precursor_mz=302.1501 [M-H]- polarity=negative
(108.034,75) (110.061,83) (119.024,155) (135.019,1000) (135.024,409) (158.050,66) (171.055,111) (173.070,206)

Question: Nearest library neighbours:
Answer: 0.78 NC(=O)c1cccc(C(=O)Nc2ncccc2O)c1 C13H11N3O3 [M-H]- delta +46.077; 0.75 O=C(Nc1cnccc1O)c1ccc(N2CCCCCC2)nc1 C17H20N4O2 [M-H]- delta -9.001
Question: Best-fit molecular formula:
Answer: C16H21N3O3
Question: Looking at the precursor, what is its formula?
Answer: C16H20N3O3-
Question: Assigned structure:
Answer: COc1ccncc1NC(=O)C1CCCN(C(=O)C2CC2)C1
Question: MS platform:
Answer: Bruker timsTOF Pro 2
Question: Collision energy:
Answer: 40 eV
Question: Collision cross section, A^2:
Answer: 174.9
